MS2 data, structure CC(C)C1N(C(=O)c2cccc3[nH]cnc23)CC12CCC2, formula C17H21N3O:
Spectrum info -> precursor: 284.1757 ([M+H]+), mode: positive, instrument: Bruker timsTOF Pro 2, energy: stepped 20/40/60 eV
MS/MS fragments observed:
strong (>30%): 145.0412 117.0456
medium (5-30%): 174.0669 90.0344 162.0671 284.1768
weak (<5%): 163.0543 81.0703 123.1177
Collision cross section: 167.9
